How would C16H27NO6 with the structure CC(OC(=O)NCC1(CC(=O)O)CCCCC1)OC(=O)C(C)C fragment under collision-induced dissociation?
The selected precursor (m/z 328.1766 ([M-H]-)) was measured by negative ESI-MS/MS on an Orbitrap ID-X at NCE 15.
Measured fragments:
41.9981 (14), 87.0447 (25), 196.0974 (100)
